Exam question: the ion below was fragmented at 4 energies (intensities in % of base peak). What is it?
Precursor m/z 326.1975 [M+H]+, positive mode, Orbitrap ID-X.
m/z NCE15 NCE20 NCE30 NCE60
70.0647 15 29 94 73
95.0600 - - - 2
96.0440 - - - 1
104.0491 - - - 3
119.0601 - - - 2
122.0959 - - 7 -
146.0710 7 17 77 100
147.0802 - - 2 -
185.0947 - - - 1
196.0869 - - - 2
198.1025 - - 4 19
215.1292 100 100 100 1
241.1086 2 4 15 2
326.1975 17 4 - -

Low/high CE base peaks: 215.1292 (C12H15N4+) / 146.0710 (C8H8N3+).
Q: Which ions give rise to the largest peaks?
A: 241.1086 C13H13N4O+, 215.1292 C12H15N4+, 198.1025 C12H12N3+, 146.0710 C8H8N3+, 70.0647 C4H8N+
Q: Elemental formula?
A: C18H23N5O
Q: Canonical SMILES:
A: C1(c2nc(-c3ccccc3)n[nH]2)CCCN1C(=O)NC1CCCC1
